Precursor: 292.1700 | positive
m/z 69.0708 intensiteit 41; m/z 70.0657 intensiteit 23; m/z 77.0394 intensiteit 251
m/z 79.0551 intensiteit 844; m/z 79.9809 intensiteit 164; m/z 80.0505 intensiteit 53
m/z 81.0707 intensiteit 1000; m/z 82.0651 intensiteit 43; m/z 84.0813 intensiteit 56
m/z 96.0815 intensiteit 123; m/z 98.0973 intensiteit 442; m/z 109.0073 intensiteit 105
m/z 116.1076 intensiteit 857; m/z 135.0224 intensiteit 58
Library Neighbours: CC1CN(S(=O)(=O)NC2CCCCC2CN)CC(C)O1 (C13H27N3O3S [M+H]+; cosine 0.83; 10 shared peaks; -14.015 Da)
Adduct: [M+H]+
Candidate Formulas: C20H21NO (+1.4 ppm), C12H25N3O3S (+3.6 ppm), C14H26ClNO3 (+8.9 ppm); 14 CHNOPSFCl formulas within 10 ppm
Formula: C12H25N3O3S
Fragments: 135.0224 C3H7N2O2S+; 116.1076 C6H14NO+; 98.0973 C6H12N+; 96.0815 C6H10N+; 81.0707 C6H9+; 79.9809 H2NO2S+; 79.0551 C6H7+; 77.0394 C6H5+
Rdbe: 2
Smiles: CC1CN(S(=O)(=O)NC2CCCC2CN)C(C)CO1
Name: N-[2-(aminomethyl)cyclopentyl]-2,5-dimethylmorpholine-4-sulfonamide
Instrument: Bruker timsTOF Pro 2
Collision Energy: 60 eV
